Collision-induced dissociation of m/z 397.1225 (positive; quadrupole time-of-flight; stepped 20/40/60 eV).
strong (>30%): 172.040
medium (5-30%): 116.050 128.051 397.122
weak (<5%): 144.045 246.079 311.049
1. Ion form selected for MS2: [M+H]+
2. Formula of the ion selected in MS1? C21H21N2O4S+
3. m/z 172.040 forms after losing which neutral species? C11H15NO2S
4. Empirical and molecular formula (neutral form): C21H20N2O4S
5. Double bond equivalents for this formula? 13
6. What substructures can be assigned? amide; benzene ring; pyridine
7. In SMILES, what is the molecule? O=C(Nc1cccc(S(=O)(=O)C2CCCC2)c1)c1cc2ccccc2[nH]c1=O
